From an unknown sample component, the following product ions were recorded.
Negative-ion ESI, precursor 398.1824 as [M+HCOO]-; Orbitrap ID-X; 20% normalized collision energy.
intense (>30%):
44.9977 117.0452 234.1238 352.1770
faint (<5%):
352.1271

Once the [M+HCOO]- adduct is accounted for, M = 398.1824 - 44.9982 = 353.1842 Da.
Taking C19H23N5O2 from the 18 candidates at 5 ppm (-2.8 ppm error, RDBE 11).
Fragment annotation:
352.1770 C19H22N5O2-, loss of formic acid from the adduct (CH2O2)
234.1238 C12H16N3O2-, loss of C8H8N2O2
117.0452 C7H5N2-, loss of C13H19N3O4
Fragments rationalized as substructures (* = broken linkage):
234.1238 *CCC(=O)NC1CC(Cn2cccn2)CC1O
117.0452 *n1ccc2cccnc21
The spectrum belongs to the C19H23N5O2 compound O=C(CCn1ccc2cccnc21)NC1CC(Cn2cccn2)CC1O.
